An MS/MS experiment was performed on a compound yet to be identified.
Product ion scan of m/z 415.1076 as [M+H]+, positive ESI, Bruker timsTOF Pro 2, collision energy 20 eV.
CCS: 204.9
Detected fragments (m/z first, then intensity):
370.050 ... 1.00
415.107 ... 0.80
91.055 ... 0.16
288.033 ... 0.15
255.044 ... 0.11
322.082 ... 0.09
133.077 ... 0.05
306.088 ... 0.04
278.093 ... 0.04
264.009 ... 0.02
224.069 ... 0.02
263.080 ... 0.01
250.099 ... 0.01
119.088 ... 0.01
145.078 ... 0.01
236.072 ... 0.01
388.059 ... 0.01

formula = C19H18N4O5S
groups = sulfonamide; benzene ring
smiles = CN(C)S(=O)(=O)c1ccc2c(c1)oc(=O)n2Cc1nc(Cc2ccccc2)no1
name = 3-[(3-benzyl-1,2,4-oxadiazol-5-yl)methyl]-N,N-dimethyl-2-oxo-2,3-dihydro-1,3-benzoxazole-6-sulfonamide
